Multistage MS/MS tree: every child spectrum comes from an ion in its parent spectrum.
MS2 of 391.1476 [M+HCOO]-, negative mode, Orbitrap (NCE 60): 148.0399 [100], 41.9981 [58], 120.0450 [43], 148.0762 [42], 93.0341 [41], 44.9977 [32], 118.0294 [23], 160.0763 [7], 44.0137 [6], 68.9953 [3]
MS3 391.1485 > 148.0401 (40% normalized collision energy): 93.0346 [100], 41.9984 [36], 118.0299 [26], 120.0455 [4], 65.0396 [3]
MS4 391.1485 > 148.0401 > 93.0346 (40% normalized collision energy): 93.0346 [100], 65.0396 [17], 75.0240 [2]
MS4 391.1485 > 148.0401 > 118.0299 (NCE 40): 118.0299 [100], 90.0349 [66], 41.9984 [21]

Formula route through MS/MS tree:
C17H22F3N2O5- -(C9H16F3NO3)-> C8H6NO2- -(C2HNO)-> C6H5O-
C17H22F3N2O5- -(C9H16F3NO3)-> C8H6NO2- -(CH2O)-> C7H4NO-
formula: C16H21F3N2O3
smiles: CC(C)C(NC(=O)NC1c2ccccc2OCC1CO)C(F)(F)F
